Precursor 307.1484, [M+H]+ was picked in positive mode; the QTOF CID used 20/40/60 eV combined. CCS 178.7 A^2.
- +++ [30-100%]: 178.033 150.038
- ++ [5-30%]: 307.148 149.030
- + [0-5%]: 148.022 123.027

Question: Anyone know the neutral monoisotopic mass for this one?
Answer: 306.1402
Question: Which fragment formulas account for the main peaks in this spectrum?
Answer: 178.033 C9H8NOS+, 150.038 C8H8NS+, 149.030 C8H7NS+
Question: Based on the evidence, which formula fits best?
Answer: C16H22N2O2S
Question: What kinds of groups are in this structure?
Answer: methoxy; tertiary amine; benzene ring; piperidine; thiazole
Question: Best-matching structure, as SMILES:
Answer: COC1(C)CCN(Cc2ccc3c(c2)sc(=O)n3C)CC1
